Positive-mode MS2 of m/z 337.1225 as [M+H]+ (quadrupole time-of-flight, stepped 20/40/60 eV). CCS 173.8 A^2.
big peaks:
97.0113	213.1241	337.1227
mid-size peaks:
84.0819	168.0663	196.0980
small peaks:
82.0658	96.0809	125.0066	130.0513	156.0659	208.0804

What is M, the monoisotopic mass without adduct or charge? 336.1144
What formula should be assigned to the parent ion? C16H21N2O4S+
Exercise: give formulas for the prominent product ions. 213.1241 C10H17N2O3+; 208.0804 C11H14NOS+; 196.0980 C10H14NO3+; 168.0663 C8H10NO3+; 97.0113 C5H5S+; 96.0809 C6H10N+; 84.0819 C5H10N+
State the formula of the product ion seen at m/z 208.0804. C11H14NOS+
Neutral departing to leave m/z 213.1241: C6H4OS
Motif-indicating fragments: 84.0819 = tetrahydropyridinium (piperidine type)
From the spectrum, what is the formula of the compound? C16H20N2O4S
Ring/double-bond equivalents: 8
Present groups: carboxylic acid, amide, lactam, piperidine, thiophene
Structure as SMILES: O=C(O)C1CC(=O)N(C2CCN(C(=O)Cc3ccsc3)CC2)C1
Assigned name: 5-oxo-1-{1-[2-(thiophen-3-yl)acetyl]piperidin-4-yl}pyrrolidine-3-carboxylic acid
